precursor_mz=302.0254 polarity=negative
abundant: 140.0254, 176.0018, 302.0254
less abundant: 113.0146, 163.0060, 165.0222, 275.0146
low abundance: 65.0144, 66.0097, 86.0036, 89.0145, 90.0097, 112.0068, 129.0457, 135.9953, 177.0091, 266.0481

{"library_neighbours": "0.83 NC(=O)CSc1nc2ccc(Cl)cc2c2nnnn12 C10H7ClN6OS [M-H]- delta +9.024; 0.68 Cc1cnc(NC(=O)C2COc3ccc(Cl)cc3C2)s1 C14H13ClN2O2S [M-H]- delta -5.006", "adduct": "[M-H]-", "candidate_formulas": "C15H11Cl2N3 (-1.1 ppm), C11H14NO5PS (-1.2 ppm), C8H15FNO6PS (-4.9 ppm); 32 CHNOPSFCl formulas within 5 ppm", "formula": "C15H11Cl2N3", "precursor_ion": "C15H10Cl2N3-", "fragments": "176.0018 C8H3ClN3-, 165.0222 C8H6ClN2-, 140.0254 C8H2N3-", "smiles": "Clc1ccc(CNc2ncnc3ccc(Cl)cc23)cc1", "instrument": "Orbitrap ID-X, MSn scans merged into one pseudo-MS2", "collision_energy": "NCE 20/40/45/60 merged"}
